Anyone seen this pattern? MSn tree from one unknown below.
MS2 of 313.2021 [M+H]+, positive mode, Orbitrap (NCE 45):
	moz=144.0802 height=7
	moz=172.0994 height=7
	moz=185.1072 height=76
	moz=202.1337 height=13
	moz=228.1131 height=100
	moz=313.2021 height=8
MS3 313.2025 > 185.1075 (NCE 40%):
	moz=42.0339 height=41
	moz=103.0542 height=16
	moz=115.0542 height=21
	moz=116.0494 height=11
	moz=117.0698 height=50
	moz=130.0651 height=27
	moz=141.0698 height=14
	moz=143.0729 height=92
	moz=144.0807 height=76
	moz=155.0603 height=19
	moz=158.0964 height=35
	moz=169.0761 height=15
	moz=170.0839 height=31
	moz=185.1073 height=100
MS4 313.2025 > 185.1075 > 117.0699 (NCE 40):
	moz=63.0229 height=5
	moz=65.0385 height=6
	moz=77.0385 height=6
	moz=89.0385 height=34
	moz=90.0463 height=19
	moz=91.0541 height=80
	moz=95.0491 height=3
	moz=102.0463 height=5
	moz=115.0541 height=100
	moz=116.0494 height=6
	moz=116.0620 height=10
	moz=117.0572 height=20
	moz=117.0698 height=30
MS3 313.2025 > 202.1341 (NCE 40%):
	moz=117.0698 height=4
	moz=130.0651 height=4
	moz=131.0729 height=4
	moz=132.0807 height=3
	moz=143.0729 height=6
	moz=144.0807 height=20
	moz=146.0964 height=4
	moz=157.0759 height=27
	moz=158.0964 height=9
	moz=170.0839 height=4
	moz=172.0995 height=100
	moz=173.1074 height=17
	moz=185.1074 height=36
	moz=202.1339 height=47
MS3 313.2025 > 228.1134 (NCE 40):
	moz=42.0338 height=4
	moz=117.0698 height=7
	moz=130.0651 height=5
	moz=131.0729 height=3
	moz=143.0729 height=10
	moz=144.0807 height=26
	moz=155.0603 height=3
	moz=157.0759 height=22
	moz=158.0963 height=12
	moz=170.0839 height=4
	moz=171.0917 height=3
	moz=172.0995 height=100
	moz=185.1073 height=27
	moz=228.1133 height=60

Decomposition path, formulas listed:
C18H25N4O+ -(C6H12N2O)-> C12H13N2+
C18H25N4O+ -(C6H9NO)-> C12H16N3+
C18H25N4O+ -(C5H11N)-> C13H14N3O+
{"formula": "C18H24N4O", "smiles": "Cn1nccc1-c1ccc(CCNC(=O)NC2CCCC2)cc1", "name": "3-cyclopentyl-1-{2-[4-(1-methyl-1H-pyrazol-5-yl)phenyl]ethyl}urea"}
